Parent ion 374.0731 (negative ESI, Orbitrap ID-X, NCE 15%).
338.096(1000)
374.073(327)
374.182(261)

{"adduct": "[M+Cl]-", "formula": "C18H17N3O2S", "precursor_ion": "C18H17ClN3O2S-", "fragments": "338.096 C18H16N3O2S-", "name": "N-(4-{[(5-PHENYL-1,3,4-OXADIAZOL-2-YL)METHYL]SULFANYL}PHENYL)PROPANAMIDE", "smiles": "CCC(=O)Nc1ccc(SCc2nnc(-c3ccccc3)o2)cc1"}
